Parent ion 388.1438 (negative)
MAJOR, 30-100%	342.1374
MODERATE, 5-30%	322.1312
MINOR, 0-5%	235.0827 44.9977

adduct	[M+HCOO]-
formula	C14H19F2N5O3
fragments	342.1374 C14H18F2N5O3-, 322.1312 C14H17FN5O3-, 235.0827 C10H11N4O3-
rdbe	7
groups	amide, urea, morpholine, pyrrolidine, pyrazole
smiles	O=C(Cn1cc(NC(=O)N2CCC(F)(F)C2)cn1)N1CCOCC1
instrument	Orbitrap ID-X
collision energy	20% (normalized)
